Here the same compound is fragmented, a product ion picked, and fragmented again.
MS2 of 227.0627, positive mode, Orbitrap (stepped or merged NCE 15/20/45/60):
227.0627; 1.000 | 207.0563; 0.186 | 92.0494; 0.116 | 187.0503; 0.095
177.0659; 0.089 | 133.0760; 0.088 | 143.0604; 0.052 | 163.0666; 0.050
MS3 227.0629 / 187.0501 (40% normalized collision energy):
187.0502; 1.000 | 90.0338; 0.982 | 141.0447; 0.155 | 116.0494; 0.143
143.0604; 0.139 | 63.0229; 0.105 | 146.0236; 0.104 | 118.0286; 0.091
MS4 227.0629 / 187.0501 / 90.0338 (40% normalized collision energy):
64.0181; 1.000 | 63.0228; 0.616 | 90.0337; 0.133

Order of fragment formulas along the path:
C10H9F2N2O2+, minus F2H2 gives C10H7N2O2+
1. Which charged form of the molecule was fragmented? [M+H]+
2. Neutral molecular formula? C10H8F2N2O2
3. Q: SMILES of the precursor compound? Cn1c(C(F)F)nc2cc(C(=O)O)ccc21
